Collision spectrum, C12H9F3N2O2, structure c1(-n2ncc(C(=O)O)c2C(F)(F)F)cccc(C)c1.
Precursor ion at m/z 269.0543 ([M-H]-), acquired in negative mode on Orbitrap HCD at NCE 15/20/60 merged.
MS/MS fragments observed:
88.0003 / 10
106.0662 / 42
130.0663 / 5
131.0616 / 7
225.0646 / 100
269.0550 / 6
